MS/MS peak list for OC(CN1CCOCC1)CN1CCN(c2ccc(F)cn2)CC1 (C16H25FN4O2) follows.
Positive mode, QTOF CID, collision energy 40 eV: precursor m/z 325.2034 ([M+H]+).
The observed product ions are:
82.066=0.038 = C5H8N+
100.077=1.000 = C5H10NO+
113.052=0.023 = C5H6FN2+
137.051=0.022 = C7H6FN2+
139.068=0.364 = C7H8FN2+
144.103=0.847 = C7H14NO2+
163.068=0.034 = C9H8FN2+
165.083=0.544 = C9H10FN2+
167.099=0.066 = C9H12FN2+
179.086=0.061
194.110=0.246 = C10H13FN3+
238.136=0.151 = C12H17FN3O+
